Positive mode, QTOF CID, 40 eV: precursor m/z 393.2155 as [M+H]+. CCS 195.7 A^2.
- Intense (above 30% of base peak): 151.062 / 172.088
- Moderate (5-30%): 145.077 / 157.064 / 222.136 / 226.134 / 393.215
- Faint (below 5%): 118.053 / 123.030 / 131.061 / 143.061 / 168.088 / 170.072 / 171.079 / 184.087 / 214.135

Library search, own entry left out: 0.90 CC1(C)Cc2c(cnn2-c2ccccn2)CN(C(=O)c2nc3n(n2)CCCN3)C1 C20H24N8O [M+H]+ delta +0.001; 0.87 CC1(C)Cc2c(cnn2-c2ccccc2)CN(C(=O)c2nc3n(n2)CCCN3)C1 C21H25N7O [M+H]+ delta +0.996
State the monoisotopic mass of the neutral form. 392.2073
Assigned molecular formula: C20H24N8O
Compute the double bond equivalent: 13
Groups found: amide, pyridine, pyrazole
Report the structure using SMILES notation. CC1(C)Cc2c(cnn2-c2ccncc2)CN(C(=O)c2nc3n(n2)CCCN3)C1
